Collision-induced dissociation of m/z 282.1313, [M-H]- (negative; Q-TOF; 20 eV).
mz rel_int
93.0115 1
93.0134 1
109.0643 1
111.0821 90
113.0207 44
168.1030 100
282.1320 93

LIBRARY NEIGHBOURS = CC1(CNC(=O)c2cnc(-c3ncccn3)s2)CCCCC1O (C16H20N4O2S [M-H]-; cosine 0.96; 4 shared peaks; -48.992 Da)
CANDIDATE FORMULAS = C15H19F2NO2 (+0.7 ppm), C12H26ClNO2S (+4.6 ppm), C21H17N (+8.7 ppm); 18 CHNOPSFCl formulas within 10 ppm
FORMULA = C15H19F2NO2
FRAGMENTS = 168.1030 C9H14NO2-, 113.0207 C6H3F2-, 111.0821 C7H11O-
GROUPS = amide, alcohol, benzene ring, aryl fluoride
SMILES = CC1(CNC(=O)c2cccc(F)c2F)CCCCC1O
